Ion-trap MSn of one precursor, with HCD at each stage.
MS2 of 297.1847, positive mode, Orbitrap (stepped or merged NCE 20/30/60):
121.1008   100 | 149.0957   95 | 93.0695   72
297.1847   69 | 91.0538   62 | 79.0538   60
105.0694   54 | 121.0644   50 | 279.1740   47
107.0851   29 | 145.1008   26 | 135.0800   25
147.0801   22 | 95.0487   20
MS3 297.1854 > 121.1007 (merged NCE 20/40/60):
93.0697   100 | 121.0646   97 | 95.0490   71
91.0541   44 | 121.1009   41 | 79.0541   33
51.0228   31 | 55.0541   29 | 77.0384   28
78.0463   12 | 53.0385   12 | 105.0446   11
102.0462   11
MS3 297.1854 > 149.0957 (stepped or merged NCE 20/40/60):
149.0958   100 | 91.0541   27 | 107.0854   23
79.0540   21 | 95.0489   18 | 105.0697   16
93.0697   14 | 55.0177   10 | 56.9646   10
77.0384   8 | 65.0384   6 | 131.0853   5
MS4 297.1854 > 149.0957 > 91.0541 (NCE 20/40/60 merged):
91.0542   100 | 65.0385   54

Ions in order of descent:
C20H25O2+ -(C11H12O2)-> C9H13+
C20H25O2+ -(C10H12O)-> C10H13O+ -(C3H6O)-> C7H7+
Adduct: [M+H]+
Formula: C20H24O2
Smiles: C1(=C)CC2C(CCC3(C)C(=O)CCC23)C2(C)C=CC(=O)C=C12
Name: Exemestane
